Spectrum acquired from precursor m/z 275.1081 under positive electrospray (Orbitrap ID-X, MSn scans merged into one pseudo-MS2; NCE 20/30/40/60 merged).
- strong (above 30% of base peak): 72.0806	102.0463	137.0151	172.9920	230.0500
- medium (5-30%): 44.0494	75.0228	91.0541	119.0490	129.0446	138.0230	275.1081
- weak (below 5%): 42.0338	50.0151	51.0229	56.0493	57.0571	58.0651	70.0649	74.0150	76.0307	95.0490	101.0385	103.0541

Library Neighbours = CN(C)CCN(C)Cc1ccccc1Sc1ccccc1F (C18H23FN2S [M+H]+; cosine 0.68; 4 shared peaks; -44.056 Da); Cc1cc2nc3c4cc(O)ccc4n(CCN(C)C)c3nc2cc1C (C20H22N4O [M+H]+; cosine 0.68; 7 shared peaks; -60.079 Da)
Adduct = [M+H]+
Formula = C13H20Cl2N2
Fragments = 230.0500 C11H14Cl2N+, 172.9920 C8H7Cl2+, 72.0806 C4H10N+
Smiles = CN(C)CCN(C)CCc1ccc(Cl)c(Cl)c1
